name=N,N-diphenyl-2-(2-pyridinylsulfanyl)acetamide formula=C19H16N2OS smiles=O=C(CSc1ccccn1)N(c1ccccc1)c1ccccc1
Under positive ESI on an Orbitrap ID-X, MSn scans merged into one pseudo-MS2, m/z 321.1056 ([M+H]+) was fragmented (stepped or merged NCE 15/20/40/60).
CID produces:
51.023 130
78.034 259 C5H4N+
80.049 24 C5H6N+
96.044 861
124.021 999 C6H6NS+
152.016 875 C7H6NOS+
321.105 25 C19H17N2OS+
